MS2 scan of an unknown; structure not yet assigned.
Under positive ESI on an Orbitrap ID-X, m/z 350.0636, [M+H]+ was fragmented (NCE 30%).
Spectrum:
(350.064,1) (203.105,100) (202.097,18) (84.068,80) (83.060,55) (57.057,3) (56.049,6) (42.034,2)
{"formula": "C15H15N3O3S2", "smiles": "Cc1c(NS(=O)(=O)c2cccs2)c(=O)n(-c2ccccc2)n1C"}
